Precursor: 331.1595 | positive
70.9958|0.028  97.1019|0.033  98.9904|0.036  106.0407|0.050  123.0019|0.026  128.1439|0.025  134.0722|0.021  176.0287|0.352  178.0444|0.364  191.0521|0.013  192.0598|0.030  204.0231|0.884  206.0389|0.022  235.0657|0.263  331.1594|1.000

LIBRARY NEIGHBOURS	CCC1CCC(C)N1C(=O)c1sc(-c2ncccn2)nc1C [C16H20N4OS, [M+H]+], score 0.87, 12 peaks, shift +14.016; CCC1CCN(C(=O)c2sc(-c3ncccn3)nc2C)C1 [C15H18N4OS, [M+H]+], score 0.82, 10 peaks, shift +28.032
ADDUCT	[M+H]+
FORMULA	C17H22N4OS
FRAGMENTS	235.0657 C10H11N4OS+; 204.0231 C9H6N3OS+; 178.0444 C8H8N3S+; 176.0287 C8H6N3S+; 97.1019 C7H13+
RDBE	9
NAME	N-(cyclohexylmethyl)-N,4-dimethyl-2-(pyrimidin-2-yl)-1,3-thiazole-5-carboxamide
SMILES	Cc1nc(-c2ncccn2)sc1C(=O)N(C)CC1CCCCC1
INSTRUMENT	Bruker timsTOF Pro 2
COLLISION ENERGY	40 eV
CCS	182.0
